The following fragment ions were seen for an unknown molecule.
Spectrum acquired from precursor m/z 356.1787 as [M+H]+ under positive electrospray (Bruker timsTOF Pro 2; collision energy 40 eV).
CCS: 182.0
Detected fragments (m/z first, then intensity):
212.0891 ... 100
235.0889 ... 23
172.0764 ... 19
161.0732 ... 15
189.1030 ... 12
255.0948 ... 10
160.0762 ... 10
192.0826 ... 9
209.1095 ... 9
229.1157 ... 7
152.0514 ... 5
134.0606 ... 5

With [M+H]+ as the ion type, we get M = 356.1787 - 1.0073 = 355.1714.
formula_candidates=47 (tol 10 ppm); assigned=C17H23F2N3O3; error=+1.9 ppm; rdbe=7
How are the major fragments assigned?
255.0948 C12H13F2N2O2+, loss of C5H11NO
229.1157 C11H15F2N2O+, loss of C6H9NO2
212.0891 C11H12F2NO+, loss of C6H12N2O2
160.0762 C10H10NO+, loss of C7H14F2N2O2
134.0606 C8H8NO+, loss of C9H16F2N2O2
Fragmentation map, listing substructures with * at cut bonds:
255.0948 *C(=O)NC1CCN(c2ccccc2OC(F)F)C1
229.1157 *NC1CCN(c2ccccc2OC(F)F)C1
212.0891 *C1CCN(c2ccccc2OC(F)F)C1
160.0762 *Oc1ccccc1N1CCC(*)C1
Identified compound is 3-{1-[2-(difluoromethoxy)phenyl]pyrrolidin-3-yl}-1-(oxan-4-yl)urea; C17H23F2N3O3; O=C(NC1CCOCC1)NC1CCN(c2ccccc2OC(F)F)C1
